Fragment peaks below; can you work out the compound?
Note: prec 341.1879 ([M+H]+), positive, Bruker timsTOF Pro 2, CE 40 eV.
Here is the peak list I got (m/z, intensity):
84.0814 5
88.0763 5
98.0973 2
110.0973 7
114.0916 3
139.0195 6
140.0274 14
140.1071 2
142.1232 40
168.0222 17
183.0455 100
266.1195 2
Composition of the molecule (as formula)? C17H25FN2O4. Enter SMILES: O(C)c1ccc(F)c(C(=O)NC2CCN(CCOC)CC2)c1OC.
